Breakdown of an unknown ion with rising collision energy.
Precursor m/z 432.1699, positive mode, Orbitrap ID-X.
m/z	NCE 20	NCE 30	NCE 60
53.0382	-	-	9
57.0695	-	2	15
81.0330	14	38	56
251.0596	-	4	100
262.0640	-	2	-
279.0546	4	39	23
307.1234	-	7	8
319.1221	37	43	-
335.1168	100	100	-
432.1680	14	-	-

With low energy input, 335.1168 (C15H19N4O3S+) is the prominent product ion; with high energy input, 251.0596 (C10H11N4O2S+) is.
Precursor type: [M+H]+. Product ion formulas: 335.1168 C15H19N4O3S+; 319.1221 C15H19N4O2S+; 279.0546 C11H11N4O3S+; 251.0596 C10H11N4O2S+; 81.0330 C5H5O+; 57.0695 C4H9+. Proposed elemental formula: C20H25N5O4S. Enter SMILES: Cn1c(=O)c2c(SCC(=O)NCc3ccco3)nc(CC(C)(C)C)nc2n(C)c1=O.
